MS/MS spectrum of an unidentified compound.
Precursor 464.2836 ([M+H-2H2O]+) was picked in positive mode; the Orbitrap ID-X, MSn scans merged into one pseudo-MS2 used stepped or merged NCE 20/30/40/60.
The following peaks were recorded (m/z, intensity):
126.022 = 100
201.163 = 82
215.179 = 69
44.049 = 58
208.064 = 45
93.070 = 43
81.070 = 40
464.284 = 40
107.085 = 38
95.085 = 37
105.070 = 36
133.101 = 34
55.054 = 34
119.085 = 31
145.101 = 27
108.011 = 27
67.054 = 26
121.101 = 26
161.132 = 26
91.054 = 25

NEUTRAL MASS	499.2968
PRECURSOR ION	C26H42NO4S+
FRAGMENTS	215.179 C16H23+, 201.163 C15H21+, 126.022 C2H8NO3S+
FORMULA	C26H45NO6S
RDBE	5
CLASS	Bile acids, alcohols and derivatives
NP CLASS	Terpenoids; Steroids; Cholane steroids
GROUPS	amide, alcohol, sulfonic acid, steroid-type tetracycle
SMILES	CC(CCC(=O)NCCS(=O)(=O)O)C1CCC2C3C(O)CC4CC(O)CCC4(C)C3CCC12C
